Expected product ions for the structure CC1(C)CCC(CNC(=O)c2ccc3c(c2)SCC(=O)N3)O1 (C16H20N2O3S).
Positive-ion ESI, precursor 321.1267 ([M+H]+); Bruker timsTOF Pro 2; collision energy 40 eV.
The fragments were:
95.0865 2% <C7H11+>
122.0067 7% <C6H4NS+>
136.0224 8% <C7H6NS+>
164.0172 15% <C8H6NOS+>
192.0120 100% <C9H6NO2S+>
